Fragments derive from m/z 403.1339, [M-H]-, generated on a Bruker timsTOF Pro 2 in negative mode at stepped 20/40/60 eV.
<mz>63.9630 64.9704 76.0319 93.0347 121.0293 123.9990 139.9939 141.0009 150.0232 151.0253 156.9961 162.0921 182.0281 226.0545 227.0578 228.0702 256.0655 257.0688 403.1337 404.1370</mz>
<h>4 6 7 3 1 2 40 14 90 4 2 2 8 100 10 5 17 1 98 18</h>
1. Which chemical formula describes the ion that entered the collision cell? C20H23N2O5S-
2. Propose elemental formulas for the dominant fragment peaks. 256.0655 C11H14NO4S-; 228.0702 C10H14NO3S-; 226.0545 C10H12NO3S-; 182.0281 C8H8NO2S-; 150.0232 C4H8NO3S-; 139.9939 C6H4O2S-; 76.0319 C6H4-; 64.9704 HO2S-
3. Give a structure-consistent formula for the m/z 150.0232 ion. C4H8NO3S-
4. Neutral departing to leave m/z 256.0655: C9H9NO
5. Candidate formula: C20H24N2O5S
6. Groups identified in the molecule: amide; methoxy; sulfonamide; benzene ring; morpholine
7. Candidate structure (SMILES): COc1ccc(S(=O)(=O)N2CCOCC2)cc1C(=O)Nc1cc(C)cc(C)c1
8. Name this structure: N-(3,5-dimethylphenyl)-2-methoxy-5-(morpholine-4-sulfonyl)benzamide
